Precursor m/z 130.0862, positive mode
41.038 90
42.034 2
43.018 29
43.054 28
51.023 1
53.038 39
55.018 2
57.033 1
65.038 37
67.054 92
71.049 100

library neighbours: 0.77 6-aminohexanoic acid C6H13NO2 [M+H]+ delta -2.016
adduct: [M+H]+
neutral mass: 129.0790
formula: C6H11NO2
precursor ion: C6H12NO2+
fragments: 71.049 C4H7O+; 67.054 C5H7+; 65.038 C5H5+; 53.038 C4H5+; 41.038 C3H5+
class: Carboxylic acids and derivatives / Amino acids, peptides, and analogues
smiles: C=CC(N)CCC(=O)O
name: vigabatrin
instrument: Orbitrap ID-X
collision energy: NCE 60%
